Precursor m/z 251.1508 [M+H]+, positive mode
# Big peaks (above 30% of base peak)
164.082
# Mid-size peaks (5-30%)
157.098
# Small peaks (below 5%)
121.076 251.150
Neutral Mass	250.1430
Formula	C12H18N4O2
Fragments	164.082 C8H10N3O+, 157.098 C7H13N2O2+
Neutral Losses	C4H9NO (morpholine) to 164.082
Name	N-{2-[(pyridin-2-yl)amino]ethyl}morpholine-4-carboxamide
Smiles	O=C(NCCNc1ccccn1)N1CCOCC1
Instrument	Bruker timsTOF Pro 2
Collision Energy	20 eV
Ccs	156.8
